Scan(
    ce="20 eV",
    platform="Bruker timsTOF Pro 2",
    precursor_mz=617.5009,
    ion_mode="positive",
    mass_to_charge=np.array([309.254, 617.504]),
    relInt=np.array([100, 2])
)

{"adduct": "[2M+H]+", "formula": "C18H32N2O2", "fragments": "309.254 C18H33N2O2+"}
